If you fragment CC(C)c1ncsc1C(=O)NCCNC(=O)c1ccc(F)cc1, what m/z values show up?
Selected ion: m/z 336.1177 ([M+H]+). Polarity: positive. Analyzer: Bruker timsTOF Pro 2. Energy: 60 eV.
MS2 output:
95.0296; 97 "C6H4F+"
98.0062; 17
99.0268; 64
112.0221; 42 "C5H6NS+"
113.0296; 31 "C5H7NS+"
123.0246; 100 "C7H4FO+"
126.0376; 26 "C6H8NS+"
136.0223; 18
CCS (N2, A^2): 181.8
